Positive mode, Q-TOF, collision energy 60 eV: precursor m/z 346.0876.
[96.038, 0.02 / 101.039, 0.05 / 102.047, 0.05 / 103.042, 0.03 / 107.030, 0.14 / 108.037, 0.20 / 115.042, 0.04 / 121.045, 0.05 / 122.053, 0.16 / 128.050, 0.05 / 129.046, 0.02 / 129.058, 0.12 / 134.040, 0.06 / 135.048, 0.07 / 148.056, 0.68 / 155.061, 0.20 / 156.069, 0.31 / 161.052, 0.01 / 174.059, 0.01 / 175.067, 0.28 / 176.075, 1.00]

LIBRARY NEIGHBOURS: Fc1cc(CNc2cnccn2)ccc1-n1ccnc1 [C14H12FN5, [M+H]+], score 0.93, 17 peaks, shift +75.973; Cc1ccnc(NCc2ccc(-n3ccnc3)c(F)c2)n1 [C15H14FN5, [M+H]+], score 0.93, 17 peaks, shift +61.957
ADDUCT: [M+H]+
CANDIDATE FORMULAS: C13H13F6NO3 (+1.0 ppm), C16H13ClFN5O (+3.1 ppm), C14H9F2N7O2 (+5.1 ppm), C19H9F2N5 (-6.6 ppm); 91 CHNOPSFCl formulas within 10 ppm
FORMULA: C16H13ClFN5O
GROUPS: amide; benzene ring; pyridine; imidazole; aryl fluoride; aryl chloride
SMILES: NC(=O)c1cnc(NCc2ccc(-n3ccnc3)c(F)c2)c(Cl)c1
